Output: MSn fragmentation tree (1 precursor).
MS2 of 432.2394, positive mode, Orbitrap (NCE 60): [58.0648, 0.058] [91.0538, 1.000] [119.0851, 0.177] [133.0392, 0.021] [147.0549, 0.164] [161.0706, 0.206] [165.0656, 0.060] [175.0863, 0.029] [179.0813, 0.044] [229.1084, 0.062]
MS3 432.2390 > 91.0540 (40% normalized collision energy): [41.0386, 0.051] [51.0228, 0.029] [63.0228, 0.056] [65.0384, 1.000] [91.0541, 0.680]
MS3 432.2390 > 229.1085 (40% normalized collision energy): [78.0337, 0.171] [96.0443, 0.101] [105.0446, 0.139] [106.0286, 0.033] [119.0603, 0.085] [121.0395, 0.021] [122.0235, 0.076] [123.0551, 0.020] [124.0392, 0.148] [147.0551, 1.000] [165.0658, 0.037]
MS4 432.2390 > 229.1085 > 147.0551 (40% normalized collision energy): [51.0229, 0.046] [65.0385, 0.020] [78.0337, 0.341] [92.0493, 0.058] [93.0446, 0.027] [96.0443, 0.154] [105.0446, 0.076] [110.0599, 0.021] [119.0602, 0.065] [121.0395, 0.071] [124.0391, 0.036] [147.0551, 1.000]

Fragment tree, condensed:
C25H30N5O2+ -(C18H23N5O2)-> C7H7+
C25H30N5O2+ -(C13H17NO)-> C12H13N4O+
Q: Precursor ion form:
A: [M+H]+
Q: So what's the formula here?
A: C25H29N5O2
Q: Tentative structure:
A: CCC(C(=O)N1CCCN(c2ncccc2-c2nc(C3CC3)no2)CC1)c1ccccc1
Q: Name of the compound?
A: 1-{4-[3-(3-CYCLOPROPYL-1,2,4-OXADIAZOL-5-YL)PYRIDIN-2-YL]-1,4-DIAZEPAN-1-YL}-2-PHENYLBUTAN-1-ONE
